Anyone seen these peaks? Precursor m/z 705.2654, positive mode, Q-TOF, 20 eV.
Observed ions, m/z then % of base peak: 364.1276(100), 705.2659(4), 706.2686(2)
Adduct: [2M+Na]+
Formula: C18H19N3O4
Fragments: 364.1276 C18H19N3NaO4+
Rdbe: 11
